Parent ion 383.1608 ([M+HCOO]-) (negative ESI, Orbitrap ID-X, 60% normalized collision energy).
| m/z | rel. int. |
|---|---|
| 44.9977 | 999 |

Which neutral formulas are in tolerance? C12H23F5N2O3 (-0.8 ppm), C20H22N2O3 (-1.3 ppm), C15H31ClN2S2 (+2.6 ppm), C15H25F3N2OS (-4.1 ppm), C17H23FN2O4 (-4.7 ppm); 22 CHNOPSFCl formulas within 5 ppm. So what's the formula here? C20H22N2O3. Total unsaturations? 11. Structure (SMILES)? N(CC(O)c1ccc2c(ccn2C)c1)C(=O)C(C)Oc1ccccc1.
